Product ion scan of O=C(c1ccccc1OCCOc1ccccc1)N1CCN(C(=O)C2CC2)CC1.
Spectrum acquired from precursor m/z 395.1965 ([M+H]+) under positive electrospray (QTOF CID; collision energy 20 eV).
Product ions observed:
95.050 46
119.050 104
123.045 55
147.045 20
241.087 999
327.172 34
395.198 324
CCS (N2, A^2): 197.5
